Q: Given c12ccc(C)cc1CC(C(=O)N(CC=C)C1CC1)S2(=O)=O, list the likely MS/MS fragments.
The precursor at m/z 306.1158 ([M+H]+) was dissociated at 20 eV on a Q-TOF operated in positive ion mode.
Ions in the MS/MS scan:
m/z	Relative intensity	label
81.0700	10	C6H9+
98.0969	100	C6H12N+
117.0705	2	C9H9+
145.0653	22	C10H9O+
209.0272	6	C10H9O3S+
306.1161	14	C16H20NO3S+
